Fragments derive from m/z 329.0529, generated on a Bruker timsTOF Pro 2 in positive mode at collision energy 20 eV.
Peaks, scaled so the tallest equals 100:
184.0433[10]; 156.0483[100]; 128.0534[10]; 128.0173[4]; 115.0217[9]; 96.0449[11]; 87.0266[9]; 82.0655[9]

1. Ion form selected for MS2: [M+H]+
2. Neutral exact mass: 328.0449
3. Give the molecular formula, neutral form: C14H14ClFN2O2S
4. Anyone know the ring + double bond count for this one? 8
5. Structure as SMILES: Cc1cc(CSC(C)C(=O)Nc2ccc(F)cc2Cl)on1
